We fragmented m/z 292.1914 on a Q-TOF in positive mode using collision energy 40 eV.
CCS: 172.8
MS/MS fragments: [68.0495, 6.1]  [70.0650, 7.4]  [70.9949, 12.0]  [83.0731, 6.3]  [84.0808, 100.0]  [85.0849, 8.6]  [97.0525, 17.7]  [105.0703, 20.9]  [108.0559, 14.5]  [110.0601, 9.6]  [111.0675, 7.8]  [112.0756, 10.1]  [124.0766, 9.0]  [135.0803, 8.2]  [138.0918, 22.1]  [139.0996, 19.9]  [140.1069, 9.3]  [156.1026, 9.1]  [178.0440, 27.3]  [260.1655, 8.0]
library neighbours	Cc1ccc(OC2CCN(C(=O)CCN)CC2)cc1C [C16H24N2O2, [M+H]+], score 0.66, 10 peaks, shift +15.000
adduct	[M+H]+
formula	C17H25NO3
rdbe	6
smiles	COCCC(=O)N1CCC(Oc2c(C)cccc2C)CC1
name	1-[4-(2,6-dimethylphenoxy)piperidin-1-yl]-3-methoxypropan-1-one
